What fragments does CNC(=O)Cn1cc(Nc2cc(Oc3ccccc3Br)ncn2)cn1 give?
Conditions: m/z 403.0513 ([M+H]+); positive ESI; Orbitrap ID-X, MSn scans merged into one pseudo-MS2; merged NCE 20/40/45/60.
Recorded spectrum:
m/z	RA	ion
69.045	14	C3H5N2+
94.041	6
95.049	7	C6H7O+
105.033	8
134.035	10	C6H4N3O+
136.051	22	C6H6N3O+
163.061	6
170.047	48	C10H6N2O+
173.070	9	C8H7N5+
181.960	27
210.066	22
237.077	6	C13H9N4O+
277.992	9
302.988	13
305.003	6
314.988	11	C13H8BrN4O+
317.003	33
332.014	7	C13H11BrN5O+
344.014	25	C14H11BrN5O+
403.051	100	C16H16BrN6O2+
